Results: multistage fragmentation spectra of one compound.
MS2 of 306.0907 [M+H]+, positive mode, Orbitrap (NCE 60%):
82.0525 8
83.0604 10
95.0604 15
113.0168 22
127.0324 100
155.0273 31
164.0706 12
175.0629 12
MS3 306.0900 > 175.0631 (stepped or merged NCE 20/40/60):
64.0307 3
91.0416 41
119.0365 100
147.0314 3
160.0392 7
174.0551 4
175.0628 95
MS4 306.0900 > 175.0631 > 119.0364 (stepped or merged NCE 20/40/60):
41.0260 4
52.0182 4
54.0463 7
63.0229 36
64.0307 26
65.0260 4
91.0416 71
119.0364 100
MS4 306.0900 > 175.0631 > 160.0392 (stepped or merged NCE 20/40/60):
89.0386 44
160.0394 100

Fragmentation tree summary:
C14H16N3O3S+ -(C4H7N2OS)-> C10H9NO2+ -(C3H4O)-> C7H5NO+
C14H16N3O3S+ -(C4H7N2OS)-> C10H9NO2+ -(CH3)-> C9H6NO2+
FORMULA: C14H15N3O3S
SMILES: Cn1ccnc1SCC(=O)Nc1ccc2c(c1)OCCO2
